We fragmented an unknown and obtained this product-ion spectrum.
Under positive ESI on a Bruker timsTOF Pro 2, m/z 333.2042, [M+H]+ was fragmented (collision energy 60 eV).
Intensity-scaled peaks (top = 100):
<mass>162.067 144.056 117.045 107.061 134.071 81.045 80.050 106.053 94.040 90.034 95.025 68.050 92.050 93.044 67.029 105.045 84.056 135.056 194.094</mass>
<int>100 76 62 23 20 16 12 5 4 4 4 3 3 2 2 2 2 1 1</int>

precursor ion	C16H25N6O2+
formula	C16H24N6O2
rdbe	8
smiles	COC1CC(c2nncn2C)N(c2cncc(OCC(C)C)n2)C1
